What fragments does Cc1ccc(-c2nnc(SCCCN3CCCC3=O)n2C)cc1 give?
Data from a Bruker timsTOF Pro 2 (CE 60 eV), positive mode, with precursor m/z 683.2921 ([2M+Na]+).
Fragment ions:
'353.1418' '100'
'126.0913' '29'
'148.0732' '7'
'125.1061' '4'
'148.0773' '2'
